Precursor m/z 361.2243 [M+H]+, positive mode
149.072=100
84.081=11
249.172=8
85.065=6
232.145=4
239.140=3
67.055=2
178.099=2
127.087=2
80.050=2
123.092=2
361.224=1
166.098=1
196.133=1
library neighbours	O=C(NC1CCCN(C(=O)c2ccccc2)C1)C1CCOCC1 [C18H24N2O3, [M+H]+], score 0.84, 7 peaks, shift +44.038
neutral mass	360.2161
formula	C19H28N4O3
smiles	CC1C(NC(=O)C2CCOCC2)CCN1C(=O)c1cc(C2CC2)nn1C
instrument	Bruker timsTOF Pro 2
collision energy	40 eV
ccs	193.5
